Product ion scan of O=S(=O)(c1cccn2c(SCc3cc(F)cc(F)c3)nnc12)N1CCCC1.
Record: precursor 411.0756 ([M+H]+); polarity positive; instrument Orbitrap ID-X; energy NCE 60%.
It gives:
[70.065[100] = C4H8N+, 93.044[2], 127.035[35] = C7H5F2+, 151.019[14], 167.014[23], 214.981[2] = C6H5N3O2S2+, 284.039[7], 294.050[11]]
